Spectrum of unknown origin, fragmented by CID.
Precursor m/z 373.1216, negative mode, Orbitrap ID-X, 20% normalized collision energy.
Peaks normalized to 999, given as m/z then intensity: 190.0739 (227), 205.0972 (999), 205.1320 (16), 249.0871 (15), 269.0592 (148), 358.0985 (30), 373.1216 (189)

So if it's [M-H]-, the molecule itself is 373.1216 + 1.0073 = 374.1289 Da.
Of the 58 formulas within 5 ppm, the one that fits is C19H22N2O4S (-3.1 ppm, RDBE 10).
Going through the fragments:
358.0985 C18H18N2O4S-, loss of a methyl radical (CH3)
269.0592 C11H13N2O4S-, loss of C8H8
205.0972 C11H13N2O2-, loss of C8H8O2S
190.0739 C10H10N2O2-, loss of C9H11O2S
Q: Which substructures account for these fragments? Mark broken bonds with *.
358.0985 *Oc1ccc(NS(=O)(=O)CCc2ccccc2)cc1N1CCCC1=O
269.0592 *S(=O)(=O)Nc1ccc(OC)c(N2CCCC2=O)c1
205.0972 *Nc1ccc(OC)c(N2CCCC2=O)c1
190.0739 *Nc1ccc(O*)c(N2CCCC2=O)c1
Final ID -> O(C)c1ccc(NS(=O)(=O)CCc2ccccc2)cc1N1CCCC1=O | C19H22N2O4S
